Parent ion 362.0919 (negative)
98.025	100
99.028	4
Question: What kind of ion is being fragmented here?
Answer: [M-H]-
Question: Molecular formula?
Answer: C17H18ClN3O4
Question: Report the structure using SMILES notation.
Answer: C1CCC(=O)N1c1ccc(Cl)c(NC(=O)CCN2C(=O)CCC2=O)c1
Question: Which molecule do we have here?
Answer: N-[2-chloro-5-(2-oxopyrrolidin-1-yl)phenyl]-3-(2,5-dioxopyrrolidin-1-yl)propanamide
Question: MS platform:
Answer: Bruker timsTOF Pro 2
Question: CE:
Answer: 40 eV
Question: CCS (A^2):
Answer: 183.4
